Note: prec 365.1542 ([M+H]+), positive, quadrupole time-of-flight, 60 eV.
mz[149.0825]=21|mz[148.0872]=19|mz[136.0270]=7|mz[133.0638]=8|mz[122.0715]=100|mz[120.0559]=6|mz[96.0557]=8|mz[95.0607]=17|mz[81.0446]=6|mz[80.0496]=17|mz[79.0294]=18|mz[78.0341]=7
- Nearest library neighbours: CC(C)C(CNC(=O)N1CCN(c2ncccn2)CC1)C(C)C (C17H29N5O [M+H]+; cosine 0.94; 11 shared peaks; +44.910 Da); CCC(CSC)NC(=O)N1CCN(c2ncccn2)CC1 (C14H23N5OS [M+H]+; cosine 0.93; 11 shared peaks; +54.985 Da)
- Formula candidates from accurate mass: C15H25FN2O5S (+0.3 ppm), C16H18F2N6O2 (+2.7 ppm), C12H25N6O3PS (+6.3 ppm), C15H25F5O2S (-7.2 ppm); 88 CHNOPSFCl formulas within 10 ppm
- What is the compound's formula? C16H18F2N6O2
- Can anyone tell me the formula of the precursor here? C16H19F2N6O2+
- Give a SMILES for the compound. c1ccnc(N2CCN(C(=O)Nc3cccnc3OCC(F)F)CC2)n1
- What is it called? N-[2-(2,2-difluoroethoxy)pyridin-3-yl]-4-(pyrimidin-2-yl)piperazine-1-carboxamide
